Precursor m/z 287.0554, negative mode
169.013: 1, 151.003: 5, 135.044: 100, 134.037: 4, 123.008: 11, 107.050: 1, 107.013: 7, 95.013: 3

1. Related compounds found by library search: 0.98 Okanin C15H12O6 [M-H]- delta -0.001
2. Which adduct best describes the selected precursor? [M-H]-
3. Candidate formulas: C10H13ClN4O4 (+0.5 ppm), C11H16F4S2 (-1.0 ppm), C7H15F2N4O2PS (+1.9 ppm), C15H12O6 (-2.5 ppm), C8H9FN6O5 (+2.9 ppm); 25 CHNOPSFCl formulas within 5 ppm
4. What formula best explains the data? C15H12O6
5. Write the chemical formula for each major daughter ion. 135.044 C8H7O2-, 123.008 C6H3O3-, 107.013 C6H3O2-
6. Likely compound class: Flavonoids
7. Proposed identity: Isookanin
8. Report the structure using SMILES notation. O=C1CC(c2ccc(O)c(O)c2)Oc2c1ccc(O)c2O
9. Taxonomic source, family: Fabaceae
10. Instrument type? Orbitrap ID-X
11. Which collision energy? 60% (normalized)
